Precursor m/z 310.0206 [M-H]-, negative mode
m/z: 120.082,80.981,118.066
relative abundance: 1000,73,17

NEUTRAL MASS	311.0286
CANDIDATE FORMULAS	C16H10ClN3S (-1.7 ppm), C13H13NO4S2 (-2.3 ppm), C8H14ClF3NO4P (-7.2 ppm), C8H6ClF4N7 (-9.8 ppm); 68 CHNOPSFCl formulas within 10 ppm
FORMULA	C13H13NO4S2
FRAGMENTS	120.082 C8H10N-, 80.981 C4HS-
GROUPS	carboxylic acid; aniline nitrogen; sulfonamide; benzene ring; thiophene
SMILES	Cc1cccc(N(C)S(=O)(=O)c2cc(C(=O)O)cs2)c1
INSTRUMENT	Bruker timsTOF Pro 2
COLLISION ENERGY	40 eV
CCS	168.0
